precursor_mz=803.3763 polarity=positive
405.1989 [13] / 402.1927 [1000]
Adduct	[2M+H]+
Formula	C23H23N5O2
Fragments	402.1927 C23H24N5O2+
Instrument	Bruker timsTOF Pro 2
Collision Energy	20 eV
Ccs	280.7
